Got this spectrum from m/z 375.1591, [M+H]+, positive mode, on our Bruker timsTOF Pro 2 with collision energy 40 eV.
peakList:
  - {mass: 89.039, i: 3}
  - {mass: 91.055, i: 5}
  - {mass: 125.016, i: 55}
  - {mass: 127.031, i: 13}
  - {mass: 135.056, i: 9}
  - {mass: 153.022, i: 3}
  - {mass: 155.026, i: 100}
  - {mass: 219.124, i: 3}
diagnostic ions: 125.016 = chlorobenzyl, 91.055 = benzyl/tropylium
formula: C19H23ClN4O2
rdbe: 10
smiles: COc1ccc(Cl)cc1CN1CCN(C(=O)c2n[nH]c3c2CCC3)CC1
